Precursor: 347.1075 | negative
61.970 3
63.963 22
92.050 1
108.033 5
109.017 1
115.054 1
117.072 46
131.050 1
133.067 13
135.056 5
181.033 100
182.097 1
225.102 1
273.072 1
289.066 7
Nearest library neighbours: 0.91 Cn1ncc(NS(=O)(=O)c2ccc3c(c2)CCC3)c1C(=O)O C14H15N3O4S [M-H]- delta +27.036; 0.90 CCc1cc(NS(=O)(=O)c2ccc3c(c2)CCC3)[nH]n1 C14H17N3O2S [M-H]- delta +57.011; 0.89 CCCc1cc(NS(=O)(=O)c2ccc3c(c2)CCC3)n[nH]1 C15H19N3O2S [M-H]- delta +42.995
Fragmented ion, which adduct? [M-H]-
Possible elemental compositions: C17H20N2O4S (+1.1 ppm), C12H23F3N2O2S2 (-1.5 ppm), C9H25ClN6O2S2 (-6.1 ppm), C12H24ClF2N2O3P (-9.6 ppm); 92 CHNOPSFCl formulas within 10 ppm
Neutral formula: C17H20N2O4S
Fragment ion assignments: 289.066 C14H13N2O3S-, 181.033 C9H9O2S-, 117.072 C9H9-, 108.033 C5H4N2O-, 63.963 O2S-
Assigned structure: c1cc2c(cc1S(=O)(=O)Nc1ccc(=O)n(CCOC)c1)CCC2
MS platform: Bruker timsTOF Pro 2
Energy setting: 60 eV
CCS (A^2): 183.4
